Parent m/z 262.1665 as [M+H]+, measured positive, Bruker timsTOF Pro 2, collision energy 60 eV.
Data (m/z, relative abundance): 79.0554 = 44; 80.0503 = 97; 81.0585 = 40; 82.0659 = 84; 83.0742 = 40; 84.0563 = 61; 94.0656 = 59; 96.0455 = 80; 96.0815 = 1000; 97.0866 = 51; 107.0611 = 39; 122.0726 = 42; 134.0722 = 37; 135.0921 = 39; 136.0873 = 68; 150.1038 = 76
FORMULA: C13H19N5O
PRECURSOR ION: C13H20N5O+
SMILES: Cc1nc(C2CCCCN2Cc2cc(C)on2)n[nH]1
